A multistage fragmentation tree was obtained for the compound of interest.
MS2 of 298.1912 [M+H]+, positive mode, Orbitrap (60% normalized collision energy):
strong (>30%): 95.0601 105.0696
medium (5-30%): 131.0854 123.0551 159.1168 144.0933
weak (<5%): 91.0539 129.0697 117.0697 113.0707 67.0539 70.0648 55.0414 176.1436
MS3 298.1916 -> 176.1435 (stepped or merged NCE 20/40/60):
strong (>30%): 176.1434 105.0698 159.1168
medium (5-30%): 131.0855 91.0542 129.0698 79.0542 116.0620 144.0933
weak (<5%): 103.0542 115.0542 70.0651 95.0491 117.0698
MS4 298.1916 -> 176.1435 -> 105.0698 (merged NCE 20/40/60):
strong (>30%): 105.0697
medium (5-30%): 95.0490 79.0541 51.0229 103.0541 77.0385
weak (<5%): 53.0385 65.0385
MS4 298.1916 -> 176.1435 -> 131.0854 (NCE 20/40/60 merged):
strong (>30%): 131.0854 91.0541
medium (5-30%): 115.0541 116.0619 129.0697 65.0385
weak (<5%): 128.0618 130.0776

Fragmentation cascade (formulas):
C18H24N3O+ -(C6H6N2O)-> C12H18N+ -(C4H9N)-> C8H9+
C18H24N3O+ -(C6H6N2O)-> C12H18N+ -(C2H7N)-> C10H11+
Question: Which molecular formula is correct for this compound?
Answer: C18H23N3O
Question: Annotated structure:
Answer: Cc1ccc(C2CCCCN2C(=O)Cc2ccn(C)n2)cc1
